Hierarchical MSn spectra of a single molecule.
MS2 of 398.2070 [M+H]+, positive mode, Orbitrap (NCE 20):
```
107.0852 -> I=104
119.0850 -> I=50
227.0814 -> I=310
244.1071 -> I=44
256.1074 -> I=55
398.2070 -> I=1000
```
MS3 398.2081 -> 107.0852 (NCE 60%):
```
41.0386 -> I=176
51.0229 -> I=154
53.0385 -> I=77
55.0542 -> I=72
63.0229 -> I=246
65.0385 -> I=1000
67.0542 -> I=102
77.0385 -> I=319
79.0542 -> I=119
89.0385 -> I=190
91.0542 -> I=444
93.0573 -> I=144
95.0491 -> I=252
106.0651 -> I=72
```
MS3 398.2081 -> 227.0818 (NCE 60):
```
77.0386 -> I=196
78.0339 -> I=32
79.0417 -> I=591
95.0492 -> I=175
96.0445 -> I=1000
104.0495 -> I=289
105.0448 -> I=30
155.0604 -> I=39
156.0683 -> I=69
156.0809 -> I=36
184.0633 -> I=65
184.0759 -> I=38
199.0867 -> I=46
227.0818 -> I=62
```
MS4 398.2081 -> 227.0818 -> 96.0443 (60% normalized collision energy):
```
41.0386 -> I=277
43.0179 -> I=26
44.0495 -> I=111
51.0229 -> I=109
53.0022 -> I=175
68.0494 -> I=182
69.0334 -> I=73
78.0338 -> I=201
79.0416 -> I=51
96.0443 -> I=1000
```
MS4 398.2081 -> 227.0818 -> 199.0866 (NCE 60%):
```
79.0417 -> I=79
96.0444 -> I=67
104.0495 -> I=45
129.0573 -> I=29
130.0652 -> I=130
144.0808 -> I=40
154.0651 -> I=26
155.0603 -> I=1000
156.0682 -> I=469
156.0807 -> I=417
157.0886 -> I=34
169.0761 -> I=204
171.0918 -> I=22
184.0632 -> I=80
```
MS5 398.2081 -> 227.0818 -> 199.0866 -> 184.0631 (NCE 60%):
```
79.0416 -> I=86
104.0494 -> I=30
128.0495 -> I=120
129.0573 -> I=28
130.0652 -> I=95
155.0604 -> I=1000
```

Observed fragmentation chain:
C22H28N3O4+ -(C14H17N3O4)-> C8H11+
C22H28N3O4+ -(C9H17NO2)-> C13H11N2O2+ -(C8H5NO)-> C5H6NO+
C22H28N3O4+ -(C9H17NO2)-> C13H11N2O2+ -(CO)-> C12H11N2O+ -(CH3)-> C11H8N2O+
FORMULA: C22H27N3O4
SMILES: Cc1cc(Oc2ccncc2)ccc1NC(=O)NCC12CCC(CO)(CC1)OC2
